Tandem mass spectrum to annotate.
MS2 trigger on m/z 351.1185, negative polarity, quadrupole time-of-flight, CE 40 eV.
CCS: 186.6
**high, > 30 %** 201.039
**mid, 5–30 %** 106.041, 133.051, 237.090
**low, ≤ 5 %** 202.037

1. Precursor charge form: [M-H]-
2. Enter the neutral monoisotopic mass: 352.1259
3. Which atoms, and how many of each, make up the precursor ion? C15H14F3N6O-
4. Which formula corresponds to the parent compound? C15H15F3N6O
5. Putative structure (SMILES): Cc1cc(N(CCO)Cc2cccnc2)n2nc(C(F)(F)F)nc2n1
6. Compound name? 2-{[5-methyl-2-(trifluoromethyl)-[1,2,4]triazolo[1,5-a]pyrimidin-7-yl][(pyridin-3-yl)methyl]amino}ethan-1-ol
